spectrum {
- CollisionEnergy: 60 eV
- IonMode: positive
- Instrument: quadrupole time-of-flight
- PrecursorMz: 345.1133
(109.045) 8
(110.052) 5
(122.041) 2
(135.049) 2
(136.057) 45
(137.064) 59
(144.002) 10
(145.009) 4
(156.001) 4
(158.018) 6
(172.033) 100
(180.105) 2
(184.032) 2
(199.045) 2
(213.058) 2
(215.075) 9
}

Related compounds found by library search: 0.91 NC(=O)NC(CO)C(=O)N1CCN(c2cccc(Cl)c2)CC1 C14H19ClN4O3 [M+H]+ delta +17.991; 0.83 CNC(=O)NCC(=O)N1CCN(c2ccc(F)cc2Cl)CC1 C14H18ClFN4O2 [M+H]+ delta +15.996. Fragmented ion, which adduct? [M+H]+. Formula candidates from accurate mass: C14H18ClFN4O3 (+2.5 ppm), C12H20ClF3N4S (+3.2 ppm), C17H17ClN4O2 (+5.9 ppm), C15H21FN2O2S2 (+9.2 ppm); 93 CHNOPSFCl formulas within 10 ppm. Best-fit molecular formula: C14H18ClFN4O3. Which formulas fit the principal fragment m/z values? 215.075 C10H13ClFN2+; 172.033 C8H8ClFN+; 158.018 C7H6ClFN+; 156.001 C7H4ClFN+; 144.002 C6H4ClFN+; 137.064 C8H8FN+; 136.057 C8H7FN+; 109.045 C7H6F+. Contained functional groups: amide, alcohol, aniline nitrogen, urea, benzene ring, piperazine, aryl fluoride. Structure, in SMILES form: NC(=O)NC(CO)C(=O)N1CCN(c2ccc(F)cc2Cl)CC1.
